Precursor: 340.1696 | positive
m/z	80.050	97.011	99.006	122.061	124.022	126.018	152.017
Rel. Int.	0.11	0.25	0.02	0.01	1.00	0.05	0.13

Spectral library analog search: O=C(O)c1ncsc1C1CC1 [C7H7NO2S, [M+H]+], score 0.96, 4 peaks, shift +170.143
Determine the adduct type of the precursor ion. [M+H]+
Elemental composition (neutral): C16H25N3O3S
Calculated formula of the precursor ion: C16H26N3O3S+
Give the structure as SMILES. CCOCC(O)CN1CCN(C(=O)c2cnc(C3CC3)s2)CC1
Instrument: Bruker timsTOF Pro 2
Which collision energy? 60 eV
Collision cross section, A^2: 187.5
